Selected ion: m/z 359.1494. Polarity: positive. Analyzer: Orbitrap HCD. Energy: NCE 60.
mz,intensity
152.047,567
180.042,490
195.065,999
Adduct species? [M+H]+. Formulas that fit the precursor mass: C11H24FN4O6P (+1.0 ppm), C20H22O6 (+1.4 ppm), C13H28ClFN4S2 (-1.9 ppm); 38 CHNOPSFCl formulas within 5 ppm. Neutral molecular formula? C20H22O6. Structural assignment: COc1cc(OC)c(C(=O)C=Cc2ccc(OC)c(OC)c2)c(OC)c1. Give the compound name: 3,4,2',4',6'-PENTAMETHOXYCHALCONE.
